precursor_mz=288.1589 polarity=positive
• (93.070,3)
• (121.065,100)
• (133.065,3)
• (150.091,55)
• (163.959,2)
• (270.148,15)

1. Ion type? [M+H]+
2. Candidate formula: C17H21NO3
3. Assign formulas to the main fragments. 270.148 C17H20NO2+; 150.091 C9H12NO+; 133.065 C9H9O+; 121.065 C8H9O+; 93.070 C7H9+
4. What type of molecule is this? Phenethylamines
5. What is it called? ritodrine
6. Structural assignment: CC(NCCc1ccc(O)cc1)C(O)c1ccc(O)cc1
7. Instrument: Orbitrap ID-X
8. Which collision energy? NCE 30
